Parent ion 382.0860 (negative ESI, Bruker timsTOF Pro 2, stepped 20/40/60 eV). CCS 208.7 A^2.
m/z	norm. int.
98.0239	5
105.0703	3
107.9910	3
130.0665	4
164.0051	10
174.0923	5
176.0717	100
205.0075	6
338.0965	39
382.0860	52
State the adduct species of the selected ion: [M-H]-
Possible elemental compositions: C19H17N3O4S (-1.8 ppm), C12H20ClFN5O4P (+1.9 ppm), C17H11F2N7O2 (-2.5 ppm), C10H16F3N9S2 (+2.8 ppm); 150 CHNOPSFCl formulas within 10 ppm
What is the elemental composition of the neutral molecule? C19H17N3O4S
Major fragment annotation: 338.0965 C18H16N3O2S-; 205.0075 C9H5N2O2S-; 176.0717 C10H10NO2-; 174.0923 C11H12NO-; 164.0051 C7H4N2OS-
What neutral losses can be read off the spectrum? CO2 (carbon dioxide) to 338.0965
Degrees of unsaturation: 13
Annotated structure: O=C(O)C1Cc2ccccc2CN1C(=O)CCc1nc(-c2ccsc2)no1
